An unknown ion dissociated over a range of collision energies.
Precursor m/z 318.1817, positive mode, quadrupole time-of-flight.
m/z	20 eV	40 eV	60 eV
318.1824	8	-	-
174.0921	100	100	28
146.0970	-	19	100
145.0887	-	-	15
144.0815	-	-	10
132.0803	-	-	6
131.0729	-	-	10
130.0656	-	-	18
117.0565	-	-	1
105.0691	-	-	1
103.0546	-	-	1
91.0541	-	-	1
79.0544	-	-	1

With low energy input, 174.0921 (C11H12NO+) is the prominent product ion; with high energy input, 146.0970 (C10H12N+) is.
Q: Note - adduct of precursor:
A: [M+H]+
Q: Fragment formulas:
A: 174.0921 C11H12NO+, 146.0970 C10H12N+, 145.0887 C10H11N+, 144.0815 C10H10N+, 130.0656 C9H8N+
Q: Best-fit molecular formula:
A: C17H23N3O3
Q: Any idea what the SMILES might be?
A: CN1C(=O)CCc2cc(CN3CCCC(O)(C(N)=O)C3)ccc21
